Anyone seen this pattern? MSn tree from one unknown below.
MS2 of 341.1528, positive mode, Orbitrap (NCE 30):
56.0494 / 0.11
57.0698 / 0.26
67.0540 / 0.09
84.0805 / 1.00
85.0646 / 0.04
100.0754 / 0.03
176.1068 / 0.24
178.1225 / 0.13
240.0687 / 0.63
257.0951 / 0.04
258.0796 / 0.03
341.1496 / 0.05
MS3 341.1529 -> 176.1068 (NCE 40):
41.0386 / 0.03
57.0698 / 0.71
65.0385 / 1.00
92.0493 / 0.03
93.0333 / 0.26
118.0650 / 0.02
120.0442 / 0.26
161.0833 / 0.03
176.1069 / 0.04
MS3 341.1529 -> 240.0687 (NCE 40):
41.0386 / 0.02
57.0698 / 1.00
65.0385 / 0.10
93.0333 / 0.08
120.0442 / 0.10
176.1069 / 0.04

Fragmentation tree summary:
C16H25N2O4S+ -(C5H11NO3S)-> C11H14NO+
C16H25N2O4S+ -(C5H11NO)-> C11H14NO3S+
1. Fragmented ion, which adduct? [M+H]+
2. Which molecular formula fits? C16H24N2O4S
3. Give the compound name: 2,2-dimethyl-N-(4-{[(tetrahydro-2-furanylmethyl)amino]sulfonyl}phenyl)propanamide
4. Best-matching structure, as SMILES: CC(C)(C)C(=O)Nc1ccc(S(=O)(=O)NCC2CCCO2)cc1
